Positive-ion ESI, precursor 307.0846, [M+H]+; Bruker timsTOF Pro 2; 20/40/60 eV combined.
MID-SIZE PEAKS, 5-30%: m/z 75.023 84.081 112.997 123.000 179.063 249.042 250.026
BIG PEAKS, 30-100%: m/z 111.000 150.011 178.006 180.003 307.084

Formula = C15H15ClN2O3
Smiles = CC1CN(C(=O)c2cc(-c3cccc(Cl)c3)no2)CCO1
